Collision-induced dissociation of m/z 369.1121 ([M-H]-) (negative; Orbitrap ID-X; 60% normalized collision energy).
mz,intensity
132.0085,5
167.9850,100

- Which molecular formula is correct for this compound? C19H19ClN4O2
- SMILES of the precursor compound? c1(OCCC)ccc(NC(=O)c2cncc(-c3cnn(C)c3)c2)cc1Cl
